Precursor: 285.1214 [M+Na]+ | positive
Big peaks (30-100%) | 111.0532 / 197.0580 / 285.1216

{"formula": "C14H18N2O3", "name": "2-[1-(3-hydroxy-5,6,7,8-tetrahydronaphthalen-2-yl)-N-methylformamido]acetamide", "smiles": "O=C(N)CN(C)C(=O)c1cc2c(cc1O)CCCC2", "instrument": "Bruker timsTOF Pro 2", "collision_energy": "stepped 20/40/60 eV", "ccs": "168.0"}
